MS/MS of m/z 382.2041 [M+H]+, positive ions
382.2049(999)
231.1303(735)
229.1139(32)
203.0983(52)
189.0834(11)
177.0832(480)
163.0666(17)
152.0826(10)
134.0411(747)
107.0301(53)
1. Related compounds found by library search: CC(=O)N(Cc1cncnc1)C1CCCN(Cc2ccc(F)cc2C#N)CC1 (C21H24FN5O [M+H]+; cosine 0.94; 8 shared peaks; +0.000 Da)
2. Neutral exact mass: 381.1965
3. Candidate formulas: C21H24FN5O (+0.9 ppm), C21H32FNS2 (+2.1 ppm), C18H25F2N5O2 (-2.1 ppm), C10H26F3N7O5 (+5.4 ppm), C11H28N9O4P (-8.8 ppm); 51 CHNOPSFCl formulas within 10 ppm
4. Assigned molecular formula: C21H24FN5O
5. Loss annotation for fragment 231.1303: C7H9N3O
6. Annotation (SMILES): CC(=O)N(Cc1cncnc1)C1CCCN(Cc2cc(C#N)ccc2F)CC1
7. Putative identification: N-{1-[(5-cyano-2-fluorophenyl)methyl]azepan-4-yl}-N-[(pyrimidin-5-yl)methyl]acetamide
8. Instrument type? Bruker timsTOF Pro 2
9. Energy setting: stepped 20/40/60 eV
10. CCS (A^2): 192.6
